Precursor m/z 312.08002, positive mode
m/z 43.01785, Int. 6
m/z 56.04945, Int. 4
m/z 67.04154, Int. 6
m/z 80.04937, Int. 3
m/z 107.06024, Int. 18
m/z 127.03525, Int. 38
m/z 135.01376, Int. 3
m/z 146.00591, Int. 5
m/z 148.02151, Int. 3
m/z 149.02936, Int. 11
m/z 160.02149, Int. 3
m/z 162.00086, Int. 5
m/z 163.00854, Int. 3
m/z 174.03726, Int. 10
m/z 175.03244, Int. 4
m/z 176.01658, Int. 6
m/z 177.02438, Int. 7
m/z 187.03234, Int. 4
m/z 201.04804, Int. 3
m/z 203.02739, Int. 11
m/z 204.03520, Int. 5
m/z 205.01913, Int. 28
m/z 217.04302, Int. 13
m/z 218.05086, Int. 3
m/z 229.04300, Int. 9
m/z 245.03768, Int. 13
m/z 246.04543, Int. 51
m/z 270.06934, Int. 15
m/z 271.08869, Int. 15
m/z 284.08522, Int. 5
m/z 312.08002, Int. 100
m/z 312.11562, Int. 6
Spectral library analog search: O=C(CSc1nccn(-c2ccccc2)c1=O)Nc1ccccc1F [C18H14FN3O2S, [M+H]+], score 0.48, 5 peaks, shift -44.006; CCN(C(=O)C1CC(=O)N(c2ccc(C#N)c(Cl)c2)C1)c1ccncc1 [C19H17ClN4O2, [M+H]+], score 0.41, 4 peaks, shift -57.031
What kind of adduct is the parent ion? [M+H]+
Determine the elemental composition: C16H13N3O2S
2D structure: Cc1ccc(-c2csc3nc(C)n(-n4cccc4)c(=O)c23)o1
Which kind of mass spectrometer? Orbitrap ID-X
Energy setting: NCE 20/30/60 merged
